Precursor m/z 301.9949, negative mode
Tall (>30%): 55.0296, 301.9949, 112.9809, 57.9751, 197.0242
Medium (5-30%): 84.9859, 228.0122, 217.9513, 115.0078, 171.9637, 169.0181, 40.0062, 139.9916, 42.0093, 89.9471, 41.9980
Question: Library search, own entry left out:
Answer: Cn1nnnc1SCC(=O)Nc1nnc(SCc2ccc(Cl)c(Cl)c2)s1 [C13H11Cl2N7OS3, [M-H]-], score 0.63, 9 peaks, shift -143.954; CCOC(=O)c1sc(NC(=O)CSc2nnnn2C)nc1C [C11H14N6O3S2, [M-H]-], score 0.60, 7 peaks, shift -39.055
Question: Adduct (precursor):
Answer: [M-H]-
Question: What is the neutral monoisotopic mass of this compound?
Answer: 303.0031
Question: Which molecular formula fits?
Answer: C7H9N7OS3
Question: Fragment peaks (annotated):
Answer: 228.0122 C5H6N7S2-; 217.9513 C5H4N3OS3-; 171.9637 C4H2N3OS2-; 139.9916 C4H2N3OS-; 115.0078 C2H3N4S-; 112.9809 C3HN2OS-; 84.9859 C2HN2S-; 57.9751 CNS-
Question: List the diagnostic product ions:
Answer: 41.9980 = cyanate
Question: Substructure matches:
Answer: amide, thioether
Question: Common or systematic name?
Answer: N-[5-(methylsulfanyl)-1,3,4-thiadiazol-2-yl]-2-[(1-methyl-1H-tetrazol-5-yl)sulfanyl]acetamide
Question: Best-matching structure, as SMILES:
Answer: CSc1nnc(NC(=O)CSc2nnnn2C)s1
Question: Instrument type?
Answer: Orbitrap ID-X
Question: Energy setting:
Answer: stepped or merged NCE 20/30/60
